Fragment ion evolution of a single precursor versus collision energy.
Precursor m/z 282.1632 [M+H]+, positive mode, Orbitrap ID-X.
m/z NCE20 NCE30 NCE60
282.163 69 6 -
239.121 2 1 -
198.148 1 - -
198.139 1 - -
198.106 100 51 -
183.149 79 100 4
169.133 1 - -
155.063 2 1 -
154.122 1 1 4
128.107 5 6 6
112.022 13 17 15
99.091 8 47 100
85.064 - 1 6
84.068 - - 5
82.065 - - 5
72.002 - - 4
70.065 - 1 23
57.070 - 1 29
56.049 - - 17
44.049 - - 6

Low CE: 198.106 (C9H16N3S+) most intense. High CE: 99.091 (C5H11N2+) most intense.
Question: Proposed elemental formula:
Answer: C14H23N3OS
Question: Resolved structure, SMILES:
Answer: CCCCC(=O)N1CCN(Cc2nc(C)cs2)CC1
